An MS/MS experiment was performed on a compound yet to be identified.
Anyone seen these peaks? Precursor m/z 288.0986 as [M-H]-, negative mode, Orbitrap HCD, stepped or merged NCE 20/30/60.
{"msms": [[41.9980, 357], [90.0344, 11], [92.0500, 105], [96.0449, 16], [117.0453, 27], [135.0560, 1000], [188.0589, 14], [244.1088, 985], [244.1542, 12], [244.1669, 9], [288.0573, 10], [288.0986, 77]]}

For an [M-H]- ion, the uncharged species has mass 288.0986 + 1.0073 = 289.1059 Da.
Considering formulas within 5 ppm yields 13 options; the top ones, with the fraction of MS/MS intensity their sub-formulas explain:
C14H15N3O4 -1.3 ppm, 99%
C9H16ClN7O2 +1.6 ppm, 99%
C8H16N7O3P +2.3 ppm, 99%
Rather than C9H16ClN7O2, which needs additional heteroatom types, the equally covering C14H15N3O4 is selected (-1.3 ppm, RDBE 9).
Fragment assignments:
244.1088 C13H14N3O2-, loss of carbon dioxide (CO2)
135.0560 C7H7N2O-, loss of C7H7NO3
92.0500 C6H6N-, loss of C8H8N2O4
41.9980 CNO-, loss of C13H14N2O3; cyanate
The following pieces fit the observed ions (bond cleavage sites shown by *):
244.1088 *c1ccc(C(=O)NCc2c(C)noc2C)nc1C
135.0560 *NC(=O)c1ccc(*)c(C)n1
92.0500 *c1ccc(*)c(C)n1
Structure: Cc1nc(C(=O)NCc2c(C)noc2C)ccc1C(=O)O (C14H15N3O4).
